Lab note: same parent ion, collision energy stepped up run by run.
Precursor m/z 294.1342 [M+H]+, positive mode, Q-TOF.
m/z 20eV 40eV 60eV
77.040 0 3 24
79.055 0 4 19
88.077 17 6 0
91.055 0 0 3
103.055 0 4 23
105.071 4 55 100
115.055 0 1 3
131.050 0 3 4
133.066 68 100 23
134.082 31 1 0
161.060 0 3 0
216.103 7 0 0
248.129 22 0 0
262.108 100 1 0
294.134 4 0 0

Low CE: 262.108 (C14H16NO4+) most intense. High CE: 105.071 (C8H9+) most intense.
Question: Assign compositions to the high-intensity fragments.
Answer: 262.108 C14H16NO4+, 248.129 C14H18NO3+, 134.082 C5H12NO3+, 133.066 C9H9O+, 105.071 C8H9+, 103.055 C8H7+, 88.077 C4H10NO+, 79.055 C6H7+
Question: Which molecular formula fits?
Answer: C15H19NO5
Question: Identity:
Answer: 2-[(3,4-dihydro-2H-1-benzopyran-4-yl)formamido]-4-methoxybutanoic acid
Question: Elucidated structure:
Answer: COCCC(NC(=O)C1CCOc2ccccc21)C(=O)O
